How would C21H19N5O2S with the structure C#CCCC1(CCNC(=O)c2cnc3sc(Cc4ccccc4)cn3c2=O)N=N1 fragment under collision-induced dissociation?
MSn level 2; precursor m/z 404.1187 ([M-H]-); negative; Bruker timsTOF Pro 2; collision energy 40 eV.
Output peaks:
ProductMz	I [%]	assignment
133.0031	8
211.0346	7	C12H7N2S-
212.0394	100
212.0429	36
241.0458	11	C13H9N2OS-
336.0837	5	C18H14N3O2S-
